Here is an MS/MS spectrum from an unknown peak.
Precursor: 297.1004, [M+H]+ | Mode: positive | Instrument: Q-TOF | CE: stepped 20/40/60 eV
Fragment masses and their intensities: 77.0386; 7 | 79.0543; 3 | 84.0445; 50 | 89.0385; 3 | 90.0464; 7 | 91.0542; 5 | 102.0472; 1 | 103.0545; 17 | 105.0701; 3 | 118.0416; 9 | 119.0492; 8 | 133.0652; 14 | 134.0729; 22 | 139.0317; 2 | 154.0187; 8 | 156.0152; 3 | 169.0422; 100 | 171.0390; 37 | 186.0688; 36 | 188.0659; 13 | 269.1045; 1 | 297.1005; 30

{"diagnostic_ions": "91.0542 = benzyl/tropylium; 77.0386 = phenyl", "formula": "C14H17ClN2O3", "rdbe": "7", "smiles": "COc1ccc(CCNC(=O)C2CCC(=O)N2)c(Cl)c1"}
